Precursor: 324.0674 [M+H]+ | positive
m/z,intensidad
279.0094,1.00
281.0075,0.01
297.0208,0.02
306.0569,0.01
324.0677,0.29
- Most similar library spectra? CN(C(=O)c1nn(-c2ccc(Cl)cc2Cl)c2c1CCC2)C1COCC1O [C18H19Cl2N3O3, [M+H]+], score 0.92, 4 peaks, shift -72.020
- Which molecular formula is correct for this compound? C15H15Cl2N3O
- Which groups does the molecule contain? amide, benzene ring, pyrazole, aryl chloride
- Structural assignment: CCNC(=O)c1nn(-c2ccc(Cl)cc2Cl)c2c1CCC2
- Instrument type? Bruker timsTOF Pro 2
- CE: 20 eV
- CCS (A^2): 175.0
